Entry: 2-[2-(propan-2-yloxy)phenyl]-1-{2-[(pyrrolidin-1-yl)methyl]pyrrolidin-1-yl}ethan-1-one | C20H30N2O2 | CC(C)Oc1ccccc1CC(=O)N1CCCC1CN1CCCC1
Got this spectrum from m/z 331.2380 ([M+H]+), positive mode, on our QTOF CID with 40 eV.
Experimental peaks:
mz, intensity, annotation
84.0809, 24, C5H10N+
107.0496, 7, C7H7O+
135.0446, 10, C8H7O2+
186.0921, 5, C12H12NO+
200.1081, 15, C13H14NO+
217.1108, 33, C13H15NO2+
218.1180, 94, C13H16NO2+
260.1651, 100, C16H22NO2+
